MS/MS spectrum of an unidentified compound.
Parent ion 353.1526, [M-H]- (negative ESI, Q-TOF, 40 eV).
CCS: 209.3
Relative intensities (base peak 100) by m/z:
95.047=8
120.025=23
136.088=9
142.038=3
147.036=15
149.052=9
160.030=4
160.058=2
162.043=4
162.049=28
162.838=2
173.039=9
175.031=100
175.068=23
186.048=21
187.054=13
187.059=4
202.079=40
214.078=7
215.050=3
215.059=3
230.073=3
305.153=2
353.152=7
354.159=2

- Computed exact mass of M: 354.1604
- Fragment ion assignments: 214.078 C12H9FN3-; 202.079 C11H9FN3-; 186.048 C10H5FN3-; 175.068 C10H8FN2-; 162.049 C8H5FN3-; 149.052 C8H6FN2-; 147.036 C8H4FN2-; 136.088 C7H10N3-
- State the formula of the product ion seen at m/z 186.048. C10H5FN3-
- Based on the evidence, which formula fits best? C18H19FN6O
- What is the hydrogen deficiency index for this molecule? 12
- Functional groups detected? lactam, benzene ring, pyrazole, pyrimidine, aryl fluoride
- Give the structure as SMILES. Cc1cc(N2CCCC(Nc3ncnc4c(F)cccc34)C2=O)n(C)n1
